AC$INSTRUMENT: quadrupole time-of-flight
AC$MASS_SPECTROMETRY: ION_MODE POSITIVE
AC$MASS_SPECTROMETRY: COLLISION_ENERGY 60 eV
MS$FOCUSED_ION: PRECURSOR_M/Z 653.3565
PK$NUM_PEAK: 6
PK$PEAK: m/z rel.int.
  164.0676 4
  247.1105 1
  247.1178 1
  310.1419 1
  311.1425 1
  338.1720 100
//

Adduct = [2M+Na]+
Formula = C19H25NO3
Precursor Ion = C38H50N2NaO6+
Fragments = 338.1720 C19H25NNaO3+; 164.0676 C7H11NNaO2+
Smiles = CCOC(=O)C1(Cc2ccccc2)CCCN1C(=O)C1CC1C
